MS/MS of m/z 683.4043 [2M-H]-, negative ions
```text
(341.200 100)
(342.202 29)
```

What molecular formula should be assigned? C19H26N4O2. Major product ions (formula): 341.200 C19H25N4O2-. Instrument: Bruker timsTOF Pro 2. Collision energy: stepped 20/40/60 eV. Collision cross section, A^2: 256.6.
